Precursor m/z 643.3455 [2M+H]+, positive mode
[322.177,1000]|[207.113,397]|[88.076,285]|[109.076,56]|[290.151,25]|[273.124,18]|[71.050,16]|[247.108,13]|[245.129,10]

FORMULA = C16H23N3O4
FRAGMENTS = 322.177 C16H24N3O4+; 207.113 C11H15N2O2+; 88.076 C4H10NO+
SMILES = COC(C)C(N)C(=O)Nc1ccc(NC(=O)C2CCCO2)cc1
INSTRUMENT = Bruker timsTOF Pro 2
COLLISION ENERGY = 20/40/60 eV combined
CCS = 264.9
